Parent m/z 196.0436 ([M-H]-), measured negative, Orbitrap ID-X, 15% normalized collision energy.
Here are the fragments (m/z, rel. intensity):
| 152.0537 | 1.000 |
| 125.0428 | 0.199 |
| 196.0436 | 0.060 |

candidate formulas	C9H11NO2S (-0.9 ppm), C4H12ClN5S (+3.5 ppm), C6H9F2NO4 (+4.6 ppm); 4 CHNOPSFCl formulas within 5 ppm
formula	C9H11NO2S
fragments	152.0537 C8H10NS-
neutral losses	CO2 (carbon dioxide) to 152.0537
rdbe	5
smiles	O=C(O)c1scnc1C1CCCC1
